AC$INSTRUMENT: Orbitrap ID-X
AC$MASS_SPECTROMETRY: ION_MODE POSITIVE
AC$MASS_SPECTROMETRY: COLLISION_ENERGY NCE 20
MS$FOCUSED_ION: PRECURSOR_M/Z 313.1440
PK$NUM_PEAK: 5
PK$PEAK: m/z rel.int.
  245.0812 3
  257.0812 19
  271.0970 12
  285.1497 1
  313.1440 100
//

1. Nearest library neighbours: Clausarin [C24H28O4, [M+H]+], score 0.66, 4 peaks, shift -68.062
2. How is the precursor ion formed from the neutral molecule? [M+H]+
3. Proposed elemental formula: C19H20O4
4. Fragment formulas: 271.0970 C16H15O4+; 257.0812 C15H13O4+
5. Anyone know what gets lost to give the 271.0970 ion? C3H6
6. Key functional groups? phenol; benzene ring
7. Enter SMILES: C=CC(C)(C)c1c2c(c(O)c3ccc(=O)oc13)C=CC(C)(C)O2
8. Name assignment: nor-Dentatin
